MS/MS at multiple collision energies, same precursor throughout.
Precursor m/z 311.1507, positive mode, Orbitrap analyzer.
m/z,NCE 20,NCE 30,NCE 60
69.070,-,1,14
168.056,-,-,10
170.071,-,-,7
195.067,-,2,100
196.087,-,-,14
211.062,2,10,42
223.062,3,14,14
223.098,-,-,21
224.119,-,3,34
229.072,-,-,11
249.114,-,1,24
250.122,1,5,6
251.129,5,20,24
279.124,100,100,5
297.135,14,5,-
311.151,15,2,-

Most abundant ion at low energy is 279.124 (C16H15N4O+); at high energy it is 195.067 (C11H7N4+).
Adduct	[M+H]+
Formula	C17H18N4O2
Smiles	COC(=O)C(C#N)c1nc2ccccc2nc1N1CCCCC1
